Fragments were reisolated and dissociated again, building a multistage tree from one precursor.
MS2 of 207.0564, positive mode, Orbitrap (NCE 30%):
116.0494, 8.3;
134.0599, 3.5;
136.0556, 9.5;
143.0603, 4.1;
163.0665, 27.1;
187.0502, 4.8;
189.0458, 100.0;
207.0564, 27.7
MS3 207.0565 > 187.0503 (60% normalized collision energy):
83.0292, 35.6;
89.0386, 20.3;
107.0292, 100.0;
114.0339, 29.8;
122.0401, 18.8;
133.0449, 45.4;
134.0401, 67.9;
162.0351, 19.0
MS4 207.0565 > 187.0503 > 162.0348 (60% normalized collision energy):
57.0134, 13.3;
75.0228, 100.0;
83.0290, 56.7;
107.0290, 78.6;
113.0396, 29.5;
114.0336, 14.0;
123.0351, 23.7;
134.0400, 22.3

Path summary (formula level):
C10H8FN2O2+ -(FH)-> C10H7N2O2+
Adduct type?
[M+H]+
State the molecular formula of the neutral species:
C10H7FN2O2
Please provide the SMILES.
O=C(O)c1cn[nH]c1-c1ccccc1F
Which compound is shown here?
3-(2-FLUOROPHENYL)-1H-PYRAZOLE-4-CARBOXYLIC ACID
